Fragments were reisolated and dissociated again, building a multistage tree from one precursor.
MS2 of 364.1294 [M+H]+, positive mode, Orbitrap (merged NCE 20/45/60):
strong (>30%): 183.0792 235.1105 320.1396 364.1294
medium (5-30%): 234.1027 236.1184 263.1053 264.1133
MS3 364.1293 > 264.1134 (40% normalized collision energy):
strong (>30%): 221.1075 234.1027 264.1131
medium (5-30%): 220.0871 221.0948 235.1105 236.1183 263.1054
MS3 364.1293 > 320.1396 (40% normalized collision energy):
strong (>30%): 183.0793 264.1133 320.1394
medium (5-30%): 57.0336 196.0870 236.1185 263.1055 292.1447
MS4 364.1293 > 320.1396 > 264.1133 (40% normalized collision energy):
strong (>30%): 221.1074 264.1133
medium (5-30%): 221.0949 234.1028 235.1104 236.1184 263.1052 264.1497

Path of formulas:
C20H18N3O4+ -(C4H4O3)-> C16H14N3O+
C20H18N3O4+ -(CO2)-> C19H18N3O2+ -(C3H4O)-> C16H14N3O+
{"formula": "C20H17N3O4", "class": "Alkaloids and derivatives / Camptothecins", "name": "9-Aminocamptothecin", "smiles": "CCC1(O)C(=O)OCc2c1cc1n(c2=O)Cc2cc3c(N)cccc3nc2-1"}
